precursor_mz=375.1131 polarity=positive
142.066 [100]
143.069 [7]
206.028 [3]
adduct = [M+H]+
neutral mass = 374.1049
candidate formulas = C11H24Cl2N6O2S (-0.1 ppm), C20H17F3N2S (-1.7 ppm), C17H18N4O4S (+2.5 ppm), C10H19FN4O10 (-7.2 ppm), C14H20Cl2N6O2 (+8.9 ppm); 140 CHNOPSFCl formulas within 10 ppm
formula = C17H18N4O4S
smiles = Cc1nnc(C2CN(S(=O)(=O)Cc3cccc4cccnc34)CCO2)o1
instrument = Bruker timsTOF Pro 2
collision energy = 40 eV
ccs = 178.8
